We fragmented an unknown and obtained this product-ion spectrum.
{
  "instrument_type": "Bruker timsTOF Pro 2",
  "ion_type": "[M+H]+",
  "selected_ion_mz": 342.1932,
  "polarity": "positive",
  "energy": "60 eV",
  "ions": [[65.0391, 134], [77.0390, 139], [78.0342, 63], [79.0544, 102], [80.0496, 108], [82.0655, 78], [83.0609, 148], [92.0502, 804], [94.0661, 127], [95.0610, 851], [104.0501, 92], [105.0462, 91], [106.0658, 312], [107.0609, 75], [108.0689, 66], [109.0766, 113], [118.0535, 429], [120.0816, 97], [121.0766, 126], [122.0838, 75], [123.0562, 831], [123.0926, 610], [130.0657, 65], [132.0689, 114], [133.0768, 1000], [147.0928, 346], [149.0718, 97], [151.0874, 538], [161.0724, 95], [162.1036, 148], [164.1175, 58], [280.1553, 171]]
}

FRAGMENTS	133.0768 C8H9N2+, 123.0926 C7H11N2+, 123.0562 C6H7N2O+, 95.0610 C5H7N2+, 92.0502 C6H6N+
FORMULA	C18H23N5O2
RDBE	10
SMILES	Cn1cc(C(=O)Nc2ccc(N3CCCC3)cn2)c(C2CCOC2)n1
NAME	1-methyl-3-(oxolan-3-yl)-N-[5-(pyrrolidin-1-yl)pyridin-2-yl]-1H-pyrazole-4-carboxamide
